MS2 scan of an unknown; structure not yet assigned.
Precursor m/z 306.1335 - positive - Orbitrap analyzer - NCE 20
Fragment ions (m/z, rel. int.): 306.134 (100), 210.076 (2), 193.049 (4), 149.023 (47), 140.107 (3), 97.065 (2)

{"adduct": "[M+H]+", "neutral_mass": "305.1263", "precursor_ion": "C16H20NO5+", "fragments": "193.049 C10H9O4+, 149.023 C8H5O3+, 140.107 C8H14NO+", "formula": "C16H19NO5", "rdbe": "8", "groups": "amide; benzene ring; morpholine", "smiles": "O=C(c1ccc2c(c1)OCO2)N1CCOC2(CCOCC2)C1"}
